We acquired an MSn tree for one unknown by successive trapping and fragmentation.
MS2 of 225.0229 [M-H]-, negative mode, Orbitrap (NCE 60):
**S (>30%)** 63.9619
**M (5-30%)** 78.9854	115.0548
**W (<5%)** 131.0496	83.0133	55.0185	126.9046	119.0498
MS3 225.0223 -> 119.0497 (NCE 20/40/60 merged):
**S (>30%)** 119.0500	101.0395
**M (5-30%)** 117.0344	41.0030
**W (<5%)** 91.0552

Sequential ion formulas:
C10H9O4S- -(C2H2O3S)-> C8H7O-
FORMULA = C10H10O4S
SMILES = O=C(O)CC1CS(=O)(=O)c2ccccc21
